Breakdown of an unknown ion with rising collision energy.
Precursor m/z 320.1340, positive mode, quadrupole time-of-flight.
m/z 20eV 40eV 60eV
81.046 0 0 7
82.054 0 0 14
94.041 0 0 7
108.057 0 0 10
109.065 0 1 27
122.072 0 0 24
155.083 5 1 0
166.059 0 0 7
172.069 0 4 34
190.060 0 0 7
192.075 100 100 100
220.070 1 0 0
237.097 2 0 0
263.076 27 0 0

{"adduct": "[M+H]+", "fragments": "263.076 C9H10F3N4O2+, 192.075 C7H9F3N3+, 82.054 C4H6N2+", "formula": "C12H16F3N5O2", "smiles": "CC(Nc1ccn(CC(F)(F)F)n1)C(=O)NC(=O)NC1CC1"}
